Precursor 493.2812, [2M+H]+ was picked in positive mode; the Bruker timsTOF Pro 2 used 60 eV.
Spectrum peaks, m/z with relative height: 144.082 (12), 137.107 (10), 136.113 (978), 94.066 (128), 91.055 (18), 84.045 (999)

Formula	C14H18N2O2
Fragments	136.113 C9H14N+, 94.066 C6H8N+, 84.045 C4H6NO+
Smiles	CC(C)c1cccc(NC(=O)C2CCC(=O)N2)c1
